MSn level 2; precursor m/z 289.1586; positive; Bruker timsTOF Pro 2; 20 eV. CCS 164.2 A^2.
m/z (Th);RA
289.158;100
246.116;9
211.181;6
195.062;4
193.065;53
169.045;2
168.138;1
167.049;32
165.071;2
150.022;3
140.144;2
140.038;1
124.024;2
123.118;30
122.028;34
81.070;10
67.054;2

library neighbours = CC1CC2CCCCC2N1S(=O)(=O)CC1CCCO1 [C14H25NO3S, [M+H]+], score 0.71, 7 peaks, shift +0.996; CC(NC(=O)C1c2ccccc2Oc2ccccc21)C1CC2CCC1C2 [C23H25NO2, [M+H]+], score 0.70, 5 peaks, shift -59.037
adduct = [M+H]+
neutral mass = 288.1508
candidate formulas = C13H22ClFN4 (-1.3 ppm), C13H24N2O3S (+1.9 ppm), C14H17FN6 (+5.0 ppm); 18 CHNOPSFCl formulas within 10 ppm
formula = C13H24N2O3S
fragments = 193.065 C6H13N2O3S+, 123.118 C9H15+, 122.028 C3H8NO2S+
rdbe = 3
smiles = CC1CC2CCCCC2N1C(=O)CN(C)S(C)(=O)=O
